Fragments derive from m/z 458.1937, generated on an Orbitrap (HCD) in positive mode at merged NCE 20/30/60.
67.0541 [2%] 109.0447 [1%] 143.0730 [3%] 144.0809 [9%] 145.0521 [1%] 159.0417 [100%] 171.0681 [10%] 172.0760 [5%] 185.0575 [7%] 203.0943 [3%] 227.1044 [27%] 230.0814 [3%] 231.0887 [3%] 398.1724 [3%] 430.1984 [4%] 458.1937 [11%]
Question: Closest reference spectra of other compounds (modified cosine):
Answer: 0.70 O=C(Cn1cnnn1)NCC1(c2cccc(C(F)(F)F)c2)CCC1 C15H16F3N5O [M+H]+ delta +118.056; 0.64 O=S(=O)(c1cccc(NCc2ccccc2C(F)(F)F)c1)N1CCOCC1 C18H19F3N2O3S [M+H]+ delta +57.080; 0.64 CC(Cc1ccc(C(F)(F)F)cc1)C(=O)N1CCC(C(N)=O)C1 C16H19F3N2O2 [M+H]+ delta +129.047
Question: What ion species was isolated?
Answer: [M+H]+
Question: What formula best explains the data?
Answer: C26H26F3NO3
Question: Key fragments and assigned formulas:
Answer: 430.1984 C25H27F3NO2+; 398.1724 C24H23F3NO+; 227.1044 C13H14F3+; 185.0575 C10H8F3+; 172.0760 C11H10NO+; 171.0681 C11H9NO+; 159.0417 C8H6F3+; 144.0809 C10H10N+
Question: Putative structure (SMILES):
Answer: O=C(O)CC1CCc2c1[nH]c1ccc(OCc3ccc(C4CCCC4)c(C(F)(F)F)c3)cc21
Question: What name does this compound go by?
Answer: Etrasimod
